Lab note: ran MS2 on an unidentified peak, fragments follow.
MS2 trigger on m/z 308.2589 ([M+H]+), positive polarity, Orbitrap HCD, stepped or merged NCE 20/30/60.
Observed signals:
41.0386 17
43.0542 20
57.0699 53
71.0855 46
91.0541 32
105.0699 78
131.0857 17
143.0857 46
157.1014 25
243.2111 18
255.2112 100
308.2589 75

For [M+H]+ the neutral molecule weighs 308.2589 - 1.0073 = 307.2516.
Within 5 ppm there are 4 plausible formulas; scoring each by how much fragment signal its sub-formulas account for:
C12H33N7S -0.6 ppm, 30%
C19H33NO2 +1.6 ppm, 54%
C16H34FNO3 -2.1 ppm, 26%
C14H34ClN5 +4.4 ppm, 26%
Of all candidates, C19H33NO2 explains the product ions best (+1.6 ppm, RDBE 4).
Assign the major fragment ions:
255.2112 C19H27+, loss of H7NO2
143.0857 C11H11+, loss of C8H23NO2
105.0699 C8H9+, loss of C11H25NO2
71.0855 C5H11+, loss of C14H23NO2
57.0699 C4H9+, loss of C15H25NO2; butyl cation
Substructure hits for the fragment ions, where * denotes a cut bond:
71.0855 *CCCCC
57.0699 *CCCC
Classification: Organonitrogen compounds / Amines
Annotated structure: Fingolimod (C19H33NO2), CCCCCCCCc1ccc(CCC(N)(CO)CO)cc1
